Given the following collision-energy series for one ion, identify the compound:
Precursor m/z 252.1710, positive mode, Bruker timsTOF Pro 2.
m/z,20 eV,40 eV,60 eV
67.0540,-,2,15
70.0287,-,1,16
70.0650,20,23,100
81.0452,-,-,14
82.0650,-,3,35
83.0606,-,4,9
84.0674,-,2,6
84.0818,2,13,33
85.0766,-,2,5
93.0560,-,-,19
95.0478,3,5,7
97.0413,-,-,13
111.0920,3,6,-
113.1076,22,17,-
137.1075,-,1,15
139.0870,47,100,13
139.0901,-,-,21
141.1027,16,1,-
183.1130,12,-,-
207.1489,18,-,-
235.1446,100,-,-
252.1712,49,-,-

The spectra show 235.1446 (C13H19N2O2+) as the strongest signal at low energy, with 70.0650 (C4H8N+) taking its place at high energy.
1. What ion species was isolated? [M+H]+
2. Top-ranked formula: C13H21N3O2
3. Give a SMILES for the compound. NC1(CC(=O)N2CCN(C3CC3)C(=O)C2)CCC1
4. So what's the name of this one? 4-[2-(1-aminocyclobutyl)acetyl]-1-cyclopropylpiperazin-2-one
